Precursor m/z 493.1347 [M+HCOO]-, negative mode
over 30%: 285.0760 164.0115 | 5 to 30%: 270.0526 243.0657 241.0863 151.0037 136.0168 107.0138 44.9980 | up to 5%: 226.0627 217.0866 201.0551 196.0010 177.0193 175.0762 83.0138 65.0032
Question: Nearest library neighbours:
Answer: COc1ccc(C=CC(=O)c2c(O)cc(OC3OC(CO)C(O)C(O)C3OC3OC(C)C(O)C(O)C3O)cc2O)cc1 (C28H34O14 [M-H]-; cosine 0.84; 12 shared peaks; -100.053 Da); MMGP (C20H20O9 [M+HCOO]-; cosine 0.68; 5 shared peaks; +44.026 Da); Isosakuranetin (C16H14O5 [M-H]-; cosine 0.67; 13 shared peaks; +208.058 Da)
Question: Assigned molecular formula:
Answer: C22H24O10
Question: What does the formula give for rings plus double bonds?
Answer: 11
Question: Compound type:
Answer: Flavonoids / Flavonoid glycosides
Question: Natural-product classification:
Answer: Shikimates and Phenylpropanoids; Flavonoids; Flavanones
Question: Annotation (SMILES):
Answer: COc1ccc(C2CC(=O)c3c(O)cc(OC4OC(CO)C(O)C(O)C4O)cc3O2)cc1
Question: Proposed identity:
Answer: Isosakuranin
Question: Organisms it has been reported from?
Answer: Prunus verecunda, Prunus leveilleana and 2 more
Question: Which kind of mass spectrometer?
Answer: Orbitrap ID-X
Question: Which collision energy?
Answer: NCE 60
